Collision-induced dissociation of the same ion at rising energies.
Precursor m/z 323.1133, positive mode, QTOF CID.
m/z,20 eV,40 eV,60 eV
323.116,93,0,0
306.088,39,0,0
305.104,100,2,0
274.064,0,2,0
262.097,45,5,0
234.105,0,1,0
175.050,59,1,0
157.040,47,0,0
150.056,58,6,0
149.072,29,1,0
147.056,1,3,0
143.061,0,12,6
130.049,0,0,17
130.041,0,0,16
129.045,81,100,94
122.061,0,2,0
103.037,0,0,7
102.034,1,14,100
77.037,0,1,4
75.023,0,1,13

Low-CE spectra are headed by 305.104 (C17H13N4O2+); high-CE spectra are headed by 102.034 (C7H4N+).
adduct	[M+H]+
formula	C17H14N4O3
smiles	COc1cc(C(N)=O)ccc1NC(=O)c1cnc2ccccc2n1
name	N-(4-carbamoyl-2-methoxyphenyl)quinoxaline-2-carboxamide
